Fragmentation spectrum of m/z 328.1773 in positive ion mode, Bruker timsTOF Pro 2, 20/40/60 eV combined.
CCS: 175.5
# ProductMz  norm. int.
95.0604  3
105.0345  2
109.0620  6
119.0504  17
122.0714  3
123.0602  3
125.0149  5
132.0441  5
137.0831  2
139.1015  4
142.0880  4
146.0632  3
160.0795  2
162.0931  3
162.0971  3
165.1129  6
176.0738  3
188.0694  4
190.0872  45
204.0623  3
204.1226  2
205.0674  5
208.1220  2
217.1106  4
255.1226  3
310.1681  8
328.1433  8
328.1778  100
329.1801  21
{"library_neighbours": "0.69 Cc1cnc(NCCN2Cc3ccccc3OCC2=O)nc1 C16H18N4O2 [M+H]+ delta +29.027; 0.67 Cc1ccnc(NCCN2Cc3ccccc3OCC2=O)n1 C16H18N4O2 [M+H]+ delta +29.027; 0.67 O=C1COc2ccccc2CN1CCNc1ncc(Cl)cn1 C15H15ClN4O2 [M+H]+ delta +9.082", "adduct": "[M+H]+", "formula": "C17H21N5O2", "groups": "lactam; benzene ring; pyrimidine", "smiles": "CN(C)c1nccc(NCCN2Cc3ccccc3OCC2=O)n1"}
